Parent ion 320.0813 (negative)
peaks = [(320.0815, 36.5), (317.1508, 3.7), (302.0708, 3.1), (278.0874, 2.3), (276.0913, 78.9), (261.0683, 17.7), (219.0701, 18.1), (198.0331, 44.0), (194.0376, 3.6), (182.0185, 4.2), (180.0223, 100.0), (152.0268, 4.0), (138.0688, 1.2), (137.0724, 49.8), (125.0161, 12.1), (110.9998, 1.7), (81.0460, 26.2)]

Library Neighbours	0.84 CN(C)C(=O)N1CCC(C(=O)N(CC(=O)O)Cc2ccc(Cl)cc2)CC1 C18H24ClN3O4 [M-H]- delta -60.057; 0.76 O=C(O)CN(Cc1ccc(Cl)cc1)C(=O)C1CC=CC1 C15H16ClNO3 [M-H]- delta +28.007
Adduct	[M-H]-
Candidate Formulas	C10H19ClF3N3OS (-1.1 ppm), C15H16ClN3O3 (+1.7 ppm), C21H11N3O (-5.1 ppm), C13H13ClFN7 (-6.0 ppm), C16H11N5O3 (+7.4 ppm); 67 CHNOPSFCl formulas within 10 ppm
Formula	C15H16ClN3O3
Smiles	Cc1cnn(CC(=O)N(CC(=O)O)Cc2ccc(Cl)cc2)c1
Instrument	Bruker timsTOF Pro 2
Collision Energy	20 eV
Ccs	180.4
